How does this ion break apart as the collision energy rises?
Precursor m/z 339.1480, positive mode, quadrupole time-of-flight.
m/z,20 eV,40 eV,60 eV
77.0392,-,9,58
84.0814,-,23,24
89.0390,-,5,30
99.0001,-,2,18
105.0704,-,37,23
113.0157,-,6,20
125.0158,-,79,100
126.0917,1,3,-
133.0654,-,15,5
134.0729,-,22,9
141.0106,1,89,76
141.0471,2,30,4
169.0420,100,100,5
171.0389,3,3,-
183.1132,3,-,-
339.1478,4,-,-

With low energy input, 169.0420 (C9H10ClO+) is the prominent product ion; with high energy input, 125.0158 (C7H6Cl+) is.
1. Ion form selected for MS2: [M+H]+
2. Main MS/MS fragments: 169.0420 C9H10ClO+, 141.0471 C8H10Cl+, 141.0106 C7H6ClO+, 133.0654 C9H9O+, 125.0158 C7H6Cl+, 113.0157 C6H6Cl+, 105.0704 C8H9+, 99.0001 C5H4Cl+
3. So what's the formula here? C17H23ClN2O3
4. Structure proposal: CCOc1cc(Cl)ccc1CNC(=O)C1(C)CCN(C(C)=O)C1
